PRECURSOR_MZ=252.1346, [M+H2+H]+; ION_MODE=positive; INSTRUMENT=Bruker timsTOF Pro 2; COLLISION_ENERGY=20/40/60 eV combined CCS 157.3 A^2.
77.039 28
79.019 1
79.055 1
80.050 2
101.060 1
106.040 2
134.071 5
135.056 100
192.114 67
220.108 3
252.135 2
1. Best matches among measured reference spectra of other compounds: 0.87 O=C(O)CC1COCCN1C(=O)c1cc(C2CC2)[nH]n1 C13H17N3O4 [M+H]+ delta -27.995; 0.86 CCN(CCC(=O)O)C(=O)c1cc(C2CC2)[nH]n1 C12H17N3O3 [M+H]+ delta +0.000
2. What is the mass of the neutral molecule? 249.1113
3. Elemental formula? C12H15N3O3
4. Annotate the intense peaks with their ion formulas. 192.114 C10H14N3O+; 135.056 C7H7N2O+; 134.071 C7H8N3+
5. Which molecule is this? N-(4-methoxypyridin-3-yl)-2-(2-oxopyrrolidin-1-yl)acetamide
6. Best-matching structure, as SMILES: COc1ccncc1NC(=O)CN1CCCC1=O
